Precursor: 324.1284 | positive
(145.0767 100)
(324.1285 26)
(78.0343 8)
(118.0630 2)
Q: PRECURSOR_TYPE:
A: [M+H]+
Q: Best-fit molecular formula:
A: C17H17N5S
Q: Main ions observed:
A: 145.0767 C9H9N2+
Q: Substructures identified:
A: pyridine; thiophene; imidazole; pyrimidine
Q: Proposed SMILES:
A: Cc1sc2ncnc(NCCc3cn4ccccc4n3)c2c1C
Q: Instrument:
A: Bruker timsTOF Pro 2
Q: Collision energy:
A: stepped 20/40/60 eV
Q: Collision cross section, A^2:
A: 175.2
